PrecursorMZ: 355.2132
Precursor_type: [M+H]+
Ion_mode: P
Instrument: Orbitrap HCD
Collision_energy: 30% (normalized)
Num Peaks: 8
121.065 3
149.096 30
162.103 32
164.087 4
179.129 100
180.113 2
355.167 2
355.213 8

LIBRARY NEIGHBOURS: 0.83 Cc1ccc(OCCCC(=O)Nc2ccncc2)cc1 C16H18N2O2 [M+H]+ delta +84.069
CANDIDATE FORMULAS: C13H26N10S (-1.0 ppm), C20H26N4O2 (+1.0 ppm), C12H30N6O4S (+2.8 ppm); 20 CHNOPSFCl formulas within 5 ppm
FORMULA: C20H26N4O2
NAME: 2-(4-methoxyphenyl)-N-[1-(pyridazin-3-yl)piperidin-3-yl]butanamide
SMILES: CCC(C(=O)NC1CCCN(c2cccnn2)C1)c1ccc(OC)cc1
